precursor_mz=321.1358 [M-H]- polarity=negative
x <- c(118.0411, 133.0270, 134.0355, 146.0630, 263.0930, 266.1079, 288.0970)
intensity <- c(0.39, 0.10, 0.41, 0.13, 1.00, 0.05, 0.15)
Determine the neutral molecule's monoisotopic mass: 322.1430. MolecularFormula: C18H18N4O2. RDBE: 12. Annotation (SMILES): O=C1CCc2cc(C(=O)Nc3cnccc3NC3CC3)ccc2N1. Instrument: Bruker timsTOF Pro 2. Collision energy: 40 eV. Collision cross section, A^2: 202.8.
